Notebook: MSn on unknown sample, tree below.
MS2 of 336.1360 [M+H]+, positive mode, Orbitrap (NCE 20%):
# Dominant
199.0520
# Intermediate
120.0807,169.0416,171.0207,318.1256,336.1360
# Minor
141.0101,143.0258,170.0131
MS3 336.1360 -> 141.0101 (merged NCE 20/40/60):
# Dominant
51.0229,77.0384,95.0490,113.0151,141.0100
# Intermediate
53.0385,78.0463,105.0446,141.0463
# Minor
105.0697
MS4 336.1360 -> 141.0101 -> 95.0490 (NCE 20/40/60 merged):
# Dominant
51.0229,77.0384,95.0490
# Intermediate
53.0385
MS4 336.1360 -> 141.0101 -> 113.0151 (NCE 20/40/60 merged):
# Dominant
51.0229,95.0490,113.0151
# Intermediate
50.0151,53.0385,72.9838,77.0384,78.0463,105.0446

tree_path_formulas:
C18H23ClNO3+ -(C11H17NO2)-> C7H6ClO+ -(CO)-> C6H6Cl+
1. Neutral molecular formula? C18H22ClNO3
2. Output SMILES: CCOc1c(CNCC(O)c2ccccc2)cc(Cl)cc1OC
